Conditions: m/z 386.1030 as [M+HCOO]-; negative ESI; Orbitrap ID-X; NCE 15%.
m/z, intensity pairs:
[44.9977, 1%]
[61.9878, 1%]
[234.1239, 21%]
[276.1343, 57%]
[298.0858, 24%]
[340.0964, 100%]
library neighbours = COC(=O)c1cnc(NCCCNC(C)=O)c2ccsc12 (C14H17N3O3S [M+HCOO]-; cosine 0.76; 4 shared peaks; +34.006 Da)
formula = C14H19N3O5S
rdbe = 7
smiles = CC(=O)OC(C)(C)C(=O)Nc1ccc2c(c1)N(C)S(=O)(=O)N2C
